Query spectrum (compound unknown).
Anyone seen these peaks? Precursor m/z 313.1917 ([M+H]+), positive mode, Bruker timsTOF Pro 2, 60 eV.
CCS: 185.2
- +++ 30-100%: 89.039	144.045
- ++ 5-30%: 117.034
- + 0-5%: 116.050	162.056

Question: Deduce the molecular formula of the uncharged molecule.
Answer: C19H24N2O2
Question: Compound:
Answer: N-(3-cyclohexylpropyl)-1-oxo-1,2-dihydroisoquinoline-3-carboxamide
Question: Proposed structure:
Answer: O=C(NCCCC1CCCCC1)c1cc2ccccc2c(=O)[nH]1
